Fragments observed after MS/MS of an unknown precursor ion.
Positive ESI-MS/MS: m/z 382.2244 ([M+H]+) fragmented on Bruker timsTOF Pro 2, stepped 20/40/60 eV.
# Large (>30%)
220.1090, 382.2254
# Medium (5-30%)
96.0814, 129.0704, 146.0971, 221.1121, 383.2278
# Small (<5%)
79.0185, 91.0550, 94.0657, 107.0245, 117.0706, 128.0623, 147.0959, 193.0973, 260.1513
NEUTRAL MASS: 381.2165
FORMULA: C21H27N5O2
SMILES: NC1CN(C(=O)c2cc3n(n2)CC2(CCNCC2)OC3)CC1c1ccccc1
